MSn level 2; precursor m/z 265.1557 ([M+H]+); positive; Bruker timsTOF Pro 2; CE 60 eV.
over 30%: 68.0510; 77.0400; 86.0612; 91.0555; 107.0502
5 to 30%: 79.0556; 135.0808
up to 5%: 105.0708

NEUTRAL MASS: 264.1474
FORMULA: C14H20N2O3
SMILES: CCOc1cccc(CNC(=O)C2CC(O)CN2)c1
NAME: N-[(3-ethoxyphenyl)methyl]-4-hydroxypyrrolidine-2-carboxamide
